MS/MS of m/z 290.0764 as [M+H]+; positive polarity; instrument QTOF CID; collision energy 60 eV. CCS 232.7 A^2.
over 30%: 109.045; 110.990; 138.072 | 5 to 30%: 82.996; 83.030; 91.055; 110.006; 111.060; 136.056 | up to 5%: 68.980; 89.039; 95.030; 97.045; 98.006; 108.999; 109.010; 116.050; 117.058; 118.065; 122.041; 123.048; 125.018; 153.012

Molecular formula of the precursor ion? C14H13FN3OS+
The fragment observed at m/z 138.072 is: C8H9FN+
Single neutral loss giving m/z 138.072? C6H4N2OS
Peaks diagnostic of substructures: 109.045 = fluorobenzyl
Empirical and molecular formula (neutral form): C14H12FN3OS
Structure, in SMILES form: Cc1ccc(F)cc1NCc1nnc(-c2cccs2)o1
